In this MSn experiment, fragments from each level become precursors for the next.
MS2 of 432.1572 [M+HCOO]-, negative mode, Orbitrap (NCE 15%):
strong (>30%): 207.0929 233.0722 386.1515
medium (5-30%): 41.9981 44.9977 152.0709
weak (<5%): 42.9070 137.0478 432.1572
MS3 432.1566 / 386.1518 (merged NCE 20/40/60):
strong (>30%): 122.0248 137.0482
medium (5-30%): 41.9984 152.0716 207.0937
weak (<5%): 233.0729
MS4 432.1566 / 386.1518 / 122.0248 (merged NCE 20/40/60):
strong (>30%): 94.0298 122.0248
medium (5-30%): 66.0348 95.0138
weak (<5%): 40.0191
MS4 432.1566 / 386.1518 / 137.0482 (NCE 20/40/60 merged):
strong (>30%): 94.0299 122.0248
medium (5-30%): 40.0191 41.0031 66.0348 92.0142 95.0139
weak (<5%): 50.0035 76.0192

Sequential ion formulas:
C21H23FN3O6-, minus CH2O2 gives C20H21FN3O4-, minus C14H17FN2O2 gives C6H4NO2-
C21H23FN3O6-, minus CH2O2 gives C20H21FN3O4-, minus C13H14FN2O2 gives C7H7NO2-
Question: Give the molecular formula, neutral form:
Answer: C20H22FN3O4
Question: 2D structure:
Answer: N(CC1CC(=O)N(c2ccc(F)cc2)C1)C(=O)Nc1cccc(OC)c1OC
